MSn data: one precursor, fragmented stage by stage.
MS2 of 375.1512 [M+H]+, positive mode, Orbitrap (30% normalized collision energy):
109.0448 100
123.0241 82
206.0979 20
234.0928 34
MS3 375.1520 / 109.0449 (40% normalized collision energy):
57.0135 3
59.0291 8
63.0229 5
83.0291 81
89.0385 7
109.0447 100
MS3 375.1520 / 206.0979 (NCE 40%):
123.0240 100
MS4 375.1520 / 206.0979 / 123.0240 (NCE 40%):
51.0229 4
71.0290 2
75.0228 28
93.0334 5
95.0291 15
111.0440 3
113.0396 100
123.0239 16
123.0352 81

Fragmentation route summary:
C20H21F2N2O3+, minus C13H15FN2O3 gives C7H6F+
C20H21F2N2O3+, minus C8H8FNO2 gives C12H13FNO+, minus C5H9N gives C7H4FO+
{"formula": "C20H20F2N2O3", "smiles": "O=C(NOCc1ccc(F)cc1)C1CCCN(C(=O)c2ccc(F)cc2)C1"}
